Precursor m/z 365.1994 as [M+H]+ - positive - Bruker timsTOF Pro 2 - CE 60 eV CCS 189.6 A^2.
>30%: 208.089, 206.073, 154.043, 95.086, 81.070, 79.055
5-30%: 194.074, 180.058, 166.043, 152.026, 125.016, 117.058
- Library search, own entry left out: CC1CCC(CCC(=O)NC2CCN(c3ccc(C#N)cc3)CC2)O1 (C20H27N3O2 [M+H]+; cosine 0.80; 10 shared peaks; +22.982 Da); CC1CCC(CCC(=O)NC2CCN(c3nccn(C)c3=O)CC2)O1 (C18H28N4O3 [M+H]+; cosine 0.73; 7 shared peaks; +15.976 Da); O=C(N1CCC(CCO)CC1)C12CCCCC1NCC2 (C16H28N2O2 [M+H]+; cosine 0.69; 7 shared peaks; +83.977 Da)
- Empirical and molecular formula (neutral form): C20H29ClN2O2
- Composition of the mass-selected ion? C20H30ClN2O2+
- Indicative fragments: 125.016 = chlorobenzyl
- Annotation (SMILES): Cc1ccc(Cl)cc1N1CCC(CNC(=O)CC2CCCCC2O)C1
